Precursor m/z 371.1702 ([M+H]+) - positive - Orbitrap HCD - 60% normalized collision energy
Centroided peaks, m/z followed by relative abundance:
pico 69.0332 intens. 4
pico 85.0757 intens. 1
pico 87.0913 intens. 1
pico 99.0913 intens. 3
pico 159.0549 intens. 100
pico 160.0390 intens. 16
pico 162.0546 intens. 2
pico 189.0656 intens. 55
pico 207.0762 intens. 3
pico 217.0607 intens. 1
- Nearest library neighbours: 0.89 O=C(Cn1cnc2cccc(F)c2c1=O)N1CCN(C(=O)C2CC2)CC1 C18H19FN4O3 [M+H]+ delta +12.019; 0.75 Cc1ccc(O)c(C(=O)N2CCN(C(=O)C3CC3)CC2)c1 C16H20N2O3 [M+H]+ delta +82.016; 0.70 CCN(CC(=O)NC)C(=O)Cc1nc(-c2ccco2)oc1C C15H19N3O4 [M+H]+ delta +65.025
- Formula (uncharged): C19H22N4O4
- Fragment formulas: 189.0656 C10H9N2O2+; 160.0390 C9H6NO2+; 159.0549 C9H7N2O+; 69.0332 C4H5O+
- Suggested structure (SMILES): COc1ccc2c(=O)n(CC(=O)N3CCN(C(=O)C4CC4)CC3)cnc2c1
- What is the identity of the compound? 3-[2-(4-cyclopropanecarbonylpiperazin-1-yl)-2-oxoethyl]-7-methoxy-3,4-dihydroquinazolin-4-one
